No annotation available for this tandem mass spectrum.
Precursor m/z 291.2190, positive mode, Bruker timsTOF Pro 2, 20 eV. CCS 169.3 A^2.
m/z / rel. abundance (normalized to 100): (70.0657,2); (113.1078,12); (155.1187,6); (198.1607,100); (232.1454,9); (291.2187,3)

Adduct [M+H]+ -> M = 291.2190 - 1.0073 = 290.2117 Da
With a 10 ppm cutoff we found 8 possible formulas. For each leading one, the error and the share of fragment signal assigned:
C13H27FN4O2 -0.3 ppm, 93%
C14H31N2O2P -2.0 ppm, 16%
C16H26N4O +3.7 ppm, 100%
C13H30N4OS -8.0 ppm, 93%
C9H23FN10 +9.0 ppm, 11%
Chosen: C16H26N4O. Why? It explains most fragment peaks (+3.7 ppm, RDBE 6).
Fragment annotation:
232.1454 C13H18N3O+, loss of C3H9N
198.1607 C10H20N3O+, loss of C6H7N
155.1187 C8H15N2O+, loss of C8H12N2
113.1078 C6H13N2+, loss of C10H14N2O
What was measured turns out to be CC(C)NC(=O)NC1CCN(CCc2ccncc2)CC1, i.e. C16H26N4O.
